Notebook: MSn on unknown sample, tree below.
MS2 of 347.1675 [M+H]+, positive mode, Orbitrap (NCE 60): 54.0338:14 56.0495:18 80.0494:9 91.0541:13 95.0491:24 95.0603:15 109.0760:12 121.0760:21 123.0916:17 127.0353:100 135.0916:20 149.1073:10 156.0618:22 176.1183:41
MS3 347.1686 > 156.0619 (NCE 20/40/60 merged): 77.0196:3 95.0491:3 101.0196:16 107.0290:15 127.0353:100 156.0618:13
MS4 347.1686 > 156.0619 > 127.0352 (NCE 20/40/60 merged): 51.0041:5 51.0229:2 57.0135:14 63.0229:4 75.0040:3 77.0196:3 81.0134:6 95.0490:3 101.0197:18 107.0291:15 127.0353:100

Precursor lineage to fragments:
C18H21F2N4O+ -(C10H13N3O)-> C8H8F2N+ -(CH3N)-> C7H5F2+
{"formula": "C18H20F2N4O", "smiles": "O=C(CN1CCn2nc(C3CC3)cc2C1)NCc1cc(F)cc(F)c1"}
